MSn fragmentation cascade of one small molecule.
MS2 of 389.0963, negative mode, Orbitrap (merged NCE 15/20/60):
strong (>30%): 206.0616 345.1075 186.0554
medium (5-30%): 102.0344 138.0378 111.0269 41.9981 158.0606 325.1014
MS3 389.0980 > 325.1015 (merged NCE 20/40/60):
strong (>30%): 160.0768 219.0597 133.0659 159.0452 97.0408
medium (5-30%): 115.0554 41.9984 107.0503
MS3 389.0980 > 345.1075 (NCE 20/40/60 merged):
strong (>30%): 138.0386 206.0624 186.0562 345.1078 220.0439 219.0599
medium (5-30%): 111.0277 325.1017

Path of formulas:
C19H18FN2O4S- -(CHFO2)-> C18H17N2O2S-
C19H18FN2O4S- -(CO2)-> C18H18FN2O2S-
1. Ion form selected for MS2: [M-H]-
2. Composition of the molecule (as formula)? C19H19FN2O4S
3. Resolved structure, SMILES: O=C(CCC(=O)N1CCc2sccc2C1)NC(C(=O)O)c1ccccc1F
